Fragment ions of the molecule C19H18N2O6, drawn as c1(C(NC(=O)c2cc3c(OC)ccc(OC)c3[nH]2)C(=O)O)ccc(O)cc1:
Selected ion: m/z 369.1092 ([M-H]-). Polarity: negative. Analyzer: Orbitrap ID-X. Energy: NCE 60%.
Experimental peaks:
30-100% at m/z 146.0235 [C8H4NO2-].
5-30% at m/z 41.9979 [CNO-],189.0291,295.0703 [C16H11N2O4-].
0-5% at m/z 118.0289 [C7H4NO-],120.0445 [C7H6NO-].
